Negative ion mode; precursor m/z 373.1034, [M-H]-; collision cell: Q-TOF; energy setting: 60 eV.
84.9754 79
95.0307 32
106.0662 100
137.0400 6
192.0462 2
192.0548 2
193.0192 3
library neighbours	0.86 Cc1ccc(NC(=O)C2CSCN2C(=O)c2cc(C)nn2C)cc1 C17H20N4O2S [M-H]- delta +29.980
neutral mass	374.1100
formula	C19H19FN2O3S
fragments	106.0662 C7H8N-; 95.0307 C6H4F-; 84.9754 C3HOS-
rdbe	11
groups	amide, methoxy, thioether, benzene ring, aryl fluoride
smiles	COc1ccc(F)cc1C(=O)N1CSCC1C(=O)Nc1cccc(C)c1
